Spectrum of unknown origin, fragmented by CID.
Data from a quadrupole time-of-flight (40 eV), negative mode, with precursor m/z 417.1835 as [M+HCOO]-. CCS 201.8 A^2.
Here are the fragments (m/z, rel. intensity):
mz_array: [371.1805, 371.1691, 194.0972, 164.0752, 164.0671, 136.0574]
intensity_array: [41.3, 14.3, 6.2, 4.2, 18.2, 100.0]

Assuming [M+HCOO]-, subtracting the adduct gives 417.1835 - 44.9982 = 372.1853 Da for the neutral.
Of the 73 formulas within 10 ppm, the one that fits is C21H25FN2O3 (+1.0 ppm, RDBE 10).
Main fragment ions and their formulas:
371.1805 C21H24FN2O3-, loss of formic acid from the adduct (CH2O2)
136.0574 C8H7FN-, loss of C14H19NO5
Answer: N-[2-(4-fluorophenyl)-2-(morpholin-4-yl)ethyl]-3-(methoxymethyl)benzamide; C21H25FN2O3; COCc1cccc(C(=O)NCC(c2ccc(F)cc2)N2CCOCC2)c1
